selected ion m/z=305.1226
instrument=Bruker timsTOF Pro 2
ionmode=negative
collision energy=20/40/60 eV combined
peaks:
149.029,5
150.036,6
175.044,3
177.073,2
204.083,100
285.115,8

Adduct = [M-H]-
Formula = C15H16F2N4O
Smiles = [nH]1cnnc1CNC(=O)C1(c2ccc(F)cc2F)CCCC1
